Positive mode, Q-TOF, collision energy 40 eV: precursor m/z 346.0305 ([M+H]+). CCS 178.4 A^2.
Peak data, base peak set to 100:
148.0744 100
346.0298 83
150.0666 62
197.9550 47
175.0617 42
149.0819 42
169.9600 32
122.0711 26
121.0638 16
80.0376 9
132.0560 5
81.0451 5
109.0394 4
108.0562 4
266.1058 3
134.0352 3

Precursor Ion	C14H13BrN5O+
Fragments	197.9550 C7H5BrNO+; 175.0617 C8H7N4O+; 169.9600 C6H5BrN+; 149.0819 C7H9N4+; 132.0560 C7H6N3+
Formula	C14H12BrN5O
Smiles	Cc1nc2ccc(NC(=O)c3cncc(Br)c3C)cn2n1
Name	5-bromo-4-methyl-N-{2-methyl-[1,2,4]triazolo[1,5-a]pyridin-6-yl}pyridine-3-carboxamide
